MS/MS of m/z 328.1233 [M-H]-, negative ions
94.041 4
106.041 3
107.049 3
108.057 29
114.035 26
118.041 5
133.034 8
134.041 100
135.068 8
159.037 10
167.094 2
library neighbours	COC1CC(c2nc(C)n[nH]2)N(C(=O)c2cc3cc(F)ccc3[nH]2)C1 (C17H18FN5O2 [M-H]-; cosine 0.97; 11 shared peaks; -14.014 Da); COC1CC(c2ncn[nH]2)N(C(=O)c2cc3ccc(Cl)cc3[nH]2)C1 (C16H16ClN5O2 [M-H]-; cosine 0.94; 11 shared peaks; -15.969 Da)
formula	C16H16FN5O2
precursor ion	C16H15FN5O2-
fragments	159.037 C9H4FN2-; 134.041 C8H5FN-; 133.034 C8H4FN-; 114.035 C8H4N-; 108.057 C5H6N3-
rdbe	11
smiles	COC1CC(c2ncn[nH]2)N(C(=O)c2cc3c(F)cccc3[nH]2)C1
instrument	Bruker timsTOF Pro 2
collision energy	60 eV
ccs	175.0
